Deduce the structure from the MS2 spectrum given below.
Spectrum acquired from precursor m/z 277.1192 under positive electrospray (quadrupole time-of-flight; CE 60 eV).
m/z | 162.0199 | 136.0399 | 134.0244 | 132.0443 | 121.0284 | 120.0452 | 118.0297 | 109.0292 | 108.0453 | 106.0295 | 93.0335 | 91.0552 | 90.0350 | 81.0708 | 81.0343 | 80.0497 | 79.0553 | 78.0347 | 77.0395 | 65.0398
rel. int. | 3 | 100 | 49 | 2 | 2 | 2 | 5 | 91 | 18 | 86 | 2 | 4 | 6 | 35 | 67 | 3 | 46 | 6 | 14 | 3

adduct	[M+H]+
formula	C14H16N2O4
smiles	o1c(C(N)=O)nc2cc(OCC3CCCOC3)ccc12
name	5-[(oxan-3-yl)methoxy]-1,3-benzoxazole-2-carboxamide
